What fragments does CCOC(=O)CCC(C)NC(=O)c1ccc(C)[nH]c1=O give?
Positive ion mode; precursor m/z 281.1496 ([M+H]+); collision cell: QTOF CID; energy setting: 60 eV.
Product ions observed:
# INTENSE (30-100%)
136.040 / 108.045 / 80.050
# FAINT (0-5%)
117.046 / 107.060 / 101.060 / 83.050 / 81.034
CCS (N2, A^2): 165.3
